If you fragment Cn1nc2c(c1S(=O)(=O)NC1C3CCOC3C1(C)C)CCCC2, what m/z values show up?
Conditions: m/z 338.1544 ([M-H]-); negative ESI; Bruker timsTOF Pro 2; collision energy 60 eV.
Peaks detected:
66.036  52
77.966  111 = NO2S-
82.068  47 = C5H8N-
106.067  68 = C7H8N-
135.093  999 = C8H11N2-
151.089  27
199.056  105
199.061  31
214.063  73
214.068  38
266.098  64 = C12H16N3O2S-
268.115  83 = C12H18N3O2S-
Collision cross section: 177.0
